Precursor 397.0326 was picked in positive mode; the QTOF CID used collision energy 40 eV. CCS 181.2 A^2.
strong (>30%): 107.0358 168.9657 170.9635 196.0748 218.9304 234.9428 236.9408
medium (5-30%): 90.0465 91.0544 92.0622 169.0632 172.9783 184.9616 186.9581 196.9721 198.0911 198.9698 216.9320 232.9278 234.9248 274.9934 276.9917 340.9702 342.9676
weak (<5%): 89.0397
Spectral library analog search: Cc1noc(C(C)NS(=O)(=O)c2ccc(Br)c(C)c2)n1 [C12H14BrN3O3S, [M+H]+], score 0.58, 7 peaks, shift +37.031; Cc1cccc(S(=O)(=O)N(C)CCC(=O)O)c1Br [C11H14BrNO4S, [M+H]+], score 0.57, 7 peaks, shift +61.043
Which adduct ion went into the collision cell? [M+H]+
Suggest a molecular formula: C15H17BrN4O2S
Which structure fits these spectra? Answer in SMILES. Cc1ccc(S(=O)(=O)Nc2nn(C(C)(C)C)cc2C#N)c(Br)c1
